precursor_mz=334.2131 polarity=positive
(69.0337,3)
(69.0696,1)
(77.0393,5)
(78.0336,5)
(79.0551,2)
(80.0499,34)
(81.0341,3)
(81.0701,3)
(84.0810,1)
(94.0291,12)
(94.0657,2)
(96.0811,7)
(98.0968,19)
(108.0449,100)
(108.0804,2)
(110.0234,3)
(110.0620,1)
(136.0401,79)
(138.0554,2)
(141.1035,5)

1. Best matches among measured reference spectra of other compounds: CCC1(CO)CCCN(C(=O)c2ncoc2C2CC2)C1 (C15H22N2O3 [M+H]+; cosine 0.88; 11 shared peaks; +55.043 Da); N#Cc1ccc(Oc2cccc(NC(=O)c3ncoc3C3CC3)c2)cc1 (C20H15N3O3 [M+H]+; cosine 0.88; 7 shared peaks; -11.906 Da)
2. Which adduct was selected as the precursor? [M+H]+
3. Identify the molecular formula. C18H27N3O3
4. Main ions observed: 136.0401 C7H6NO2+, 108.0449 C6H6NO+, 98.0968 C6H12N+, 96.0811 C6H10N+, 94.0291 C5H4NO+, 80.0499 C5H6N+, 78.0336 C5H4N+, 77.0393 C6H5+
5. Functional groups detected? amide; piperidine
6. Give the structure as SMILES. c1nc(C(=O)N2CCCC(CNC(=O)C(C)(C)C)C2)c(C2CC2)o1
7. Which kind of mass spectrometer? Bruker timsTOF Pro 2
8. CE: 60 eV
9. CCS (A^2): 184.0
